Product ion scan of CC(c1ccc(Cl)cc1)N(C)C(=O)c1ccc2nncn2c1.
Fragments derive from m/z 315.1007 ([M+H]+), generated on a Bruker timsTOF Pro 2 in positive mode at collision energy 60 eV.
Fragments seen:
mass 118.041 | abundance 100; mass 120.057 | abundance 88 | annotation C6H6N3+; mass 93.046 | abundance 58; mass 119.048 | abundance 38; mass 148.052 | abundance 23; mass 122.072 | abundance 21; mass 95.062 | abundance 18; mass 177.078 | abundance 17 | annotation C8H9N4O+; mass 103.055 | abundance 9 | annotation C8H7+; mass 78.036 | abundance 8; mass 146.036 | abundance 7; mass 92.038 | abundance 7
